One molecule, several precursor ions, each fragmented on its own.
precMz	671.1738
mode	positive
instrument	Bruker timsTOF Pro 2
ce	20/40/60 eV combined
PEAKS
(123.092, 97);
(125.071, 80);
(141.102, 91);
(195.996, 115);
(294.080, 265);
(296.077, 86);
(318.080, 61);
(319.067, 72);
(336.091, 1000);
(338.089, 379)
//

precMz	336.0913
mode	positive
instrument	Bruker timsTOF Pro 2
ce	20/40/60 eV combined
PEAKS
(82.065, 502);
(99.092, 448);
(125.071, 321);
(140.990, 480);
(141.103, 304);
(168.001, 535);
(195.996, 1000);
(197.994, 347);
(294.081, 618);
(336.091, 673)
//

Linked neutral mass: 335.0833 from 671.1738 as [2M+H]+, 335.0840 from 336.0913 as [M+H]+
formula: C16H15ClFN3O2
fragments: from the [2M+H]+ precursor, 336.091 C16H16ClFN3O2+; 141.102 C7H13N2O+; 125.071 C6H9N2O+; 123.092 C7H11N2+
smiles: O=C1CC2CCC(CN1)N2C(=O)c1[nH]c2ccc(F)cc2c1Cl
